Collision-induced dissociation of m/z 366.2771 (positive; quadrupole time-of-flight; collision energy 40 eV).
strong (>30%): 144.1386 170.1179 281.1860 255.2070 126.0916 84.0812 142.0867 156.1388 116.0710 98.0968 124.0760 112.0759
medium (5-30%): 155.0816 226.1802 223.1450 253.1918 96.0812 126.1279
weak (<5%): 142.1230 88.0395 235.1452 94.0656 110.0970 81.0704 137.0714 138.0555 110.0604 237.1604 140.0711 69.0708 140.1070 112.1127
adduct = [M+H]+
diagnostic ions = 84.0812 = tetrahydropyridinium (piperidine type)
formula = C20H35N3O3
rdbe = 5
name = N-cyclopentyl-3-[3-(ethoxymethyl)piperidine-1-carbonyl]piperidine-1-carboxamide
smiles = CCOCC1CCCN(C(=O)C2CCCN(C(=O)NC3CCCC3)C2)C1
